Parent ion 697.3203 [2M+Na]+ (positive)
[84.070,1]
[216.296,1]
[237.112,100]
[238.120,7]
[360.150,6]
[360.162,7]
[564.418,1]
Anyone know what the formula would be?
C17H19N7O
Which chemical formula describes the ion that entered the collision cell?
C34H38N14NaO2+
What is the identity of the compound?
N-(1-methyl-1H-pyrazol-3-yl)-2-(3-phenyl-1H-1,2,4-triazol-5-yl)pyrrolidine-1-carboxamide
Proposed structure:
Cn1ccc(NC(=O)N2CCCC2c2nc(-c3ccccc3)n[nH]2)n1
Instrument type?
Bruker timsTOF Pro 2
Which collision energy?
60 eV
Collision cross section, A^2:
254.1
